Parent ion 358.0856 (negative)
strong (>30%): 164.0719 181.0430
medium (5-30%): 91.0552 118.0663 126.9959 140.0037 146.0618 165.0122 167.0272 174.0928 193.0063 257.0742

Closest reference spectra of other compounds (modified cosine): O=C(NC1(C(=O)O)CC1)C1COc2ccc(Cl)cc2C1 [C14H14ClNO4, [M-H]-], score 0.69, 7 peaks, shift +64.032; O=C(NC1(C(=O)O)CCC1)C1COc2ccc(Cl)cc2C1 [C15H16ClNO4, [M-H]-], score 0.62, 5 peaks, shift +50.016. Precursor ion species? [M-H]-. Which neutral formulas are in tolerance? C19H18ClNO4 (+1.2 ppm), C14H19Cl2N5O2 (+3.6 ppm), C12H23ClFN3O2S2 (+6.8 ppm), C10H19FN3O8P (+9.7 ppm); 104 CHNOPSFCl formulas within 10 ppm. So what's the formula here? C19H18ClNO4. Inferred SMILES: O=C(O)CN(Cc1ccccc1)C(=O)C1COc2ccc(Cl)cc2C1. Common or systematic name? 2-[N-benzyl-1-(6-chloro-3,4-dihydro-2H-1-benzopyran-3-yl)formamido]acetic acid. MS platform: Bruker timsTOF Pro 2. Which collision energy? 40 eV. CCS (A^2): 182.9.
